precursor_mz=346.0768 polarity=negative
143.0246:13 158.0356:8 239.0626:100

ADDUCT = [M+Cl]-
FORMULA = C17H14FN3O2
PRECURSOR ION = C17H14ClFN3O2-
FRAGMENTS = 158.0356 C8H4N3O-, 143.0246 C8H3N2O-
SMILES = Fc1ccc(C(=O)Nc2ccc(-c3nnc(CC)o3)cc2)cc1
INSTRUMENT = Orbitrap ID-X
COLLISION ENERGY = NCE 60
